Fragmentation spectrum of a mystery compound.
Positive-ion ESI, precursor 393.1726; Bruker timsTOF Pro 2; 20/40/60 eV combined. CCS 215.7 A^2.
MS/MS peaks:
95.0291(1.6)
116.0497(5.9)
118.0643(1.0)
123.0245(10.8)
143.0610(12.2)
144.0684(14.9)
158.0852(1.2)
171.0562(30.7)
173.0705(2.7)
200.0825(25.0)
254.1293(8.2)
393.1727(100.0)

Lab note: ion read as [M+H]+, so M = 393.1726 - 1.0073 = 392.1653 Da.
117 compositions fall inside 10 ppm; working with C22H21FN4O2 (+1.2 ppm; RDBE 14).
Fragments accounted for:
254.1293 C15H16N3O+, loss of C7H6FNO
144.0684 C9H8N2+, loss of C13H14FN2O2
123.0245 C7H4FO+, loss of C15H18N4O
116.0497 C8H6N+, loss of C14H16FN3O2
So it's O=C(NC1CCN(C(=O)c2ccc(-n3ccnc3)cc2)CC1)c1ccc(F)cc1, which fits C22H21FN4O2.
